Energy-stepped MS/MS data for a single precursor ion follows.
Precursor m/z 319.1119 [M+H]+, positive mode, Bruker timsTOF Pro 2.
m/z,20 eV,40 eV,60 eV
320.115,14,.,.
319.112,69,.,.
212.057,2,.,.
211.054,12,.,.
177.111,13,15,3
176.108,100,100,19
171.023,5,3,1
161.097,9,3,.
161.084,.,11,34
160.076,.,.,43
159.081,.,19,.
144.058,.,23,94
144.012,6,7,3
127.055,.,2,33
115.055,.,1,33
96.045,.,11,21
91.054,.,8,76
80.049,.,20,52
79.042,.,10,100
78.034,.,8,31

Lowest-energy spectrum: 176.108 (C11H14NO+) on top. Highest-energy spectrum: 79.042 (C5H5N+) on top.
Q: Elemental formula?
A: C16H18N2O3S
Q: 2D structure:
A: COc1ccccc1C1CCN(S(=O)(=O)c2cccnc2)C1
